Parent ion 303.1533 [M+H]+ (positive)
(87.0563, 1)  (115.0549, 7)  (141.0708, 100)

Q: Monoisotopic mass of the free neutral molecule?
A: 302.1453
Q: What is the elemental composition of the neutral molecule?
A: C17H22N2OS
Q: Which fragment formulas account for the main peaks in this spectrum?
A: 141.0708 C11H9+
Q: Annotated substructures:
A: amide; primary amine; thioether; benzene ring
Q: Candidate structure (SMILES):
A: CSCCC(N)C(=O)N(C)Cc1cccc2ccccc12
Q: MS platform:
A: Bruker timsTOF Pro 2
Q: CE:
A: 40 eV
Q: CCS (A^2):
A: 172.6
